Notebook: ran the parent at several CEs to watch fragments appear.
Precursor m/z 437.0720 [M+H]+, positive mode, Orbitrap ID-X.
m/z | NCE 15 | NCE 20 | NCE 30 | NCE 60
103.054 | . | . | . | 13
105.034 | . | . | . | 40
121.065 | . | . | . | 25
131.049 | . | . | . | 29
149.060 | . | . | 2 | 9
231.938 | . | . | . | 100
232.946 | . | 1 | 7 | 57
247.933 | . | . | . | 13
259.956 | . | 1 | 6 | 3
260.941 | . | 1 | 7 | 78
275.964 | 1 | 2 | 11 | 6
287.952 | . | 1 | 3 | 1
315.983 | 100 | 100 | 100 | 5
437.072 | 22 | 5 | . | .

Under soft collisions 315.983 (C11H11INO2+) leads; under hard collisions 231.938 (C7H5IO+) leads.
Question: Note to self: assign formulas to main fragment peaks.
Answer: 315.983 C11H11INO2+; 275.964 C9H9IO2+; 260.941 C8H6IO2+; 232.946 C7H6IO+; 231.938 C7H5IO+; 103.054 C8H7+
Question: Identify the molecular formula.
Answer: C19H21IN2O2
Question: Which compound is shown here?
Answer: (2-ethoxy-6-iodo-4-{[(2-phenylethyl)amino]methyl}phenoxy)acetonitrile
Question: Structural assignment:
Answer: C(Cc1ccccc1)NCc1cc(I)c(OCC#N)c(OCC)c1
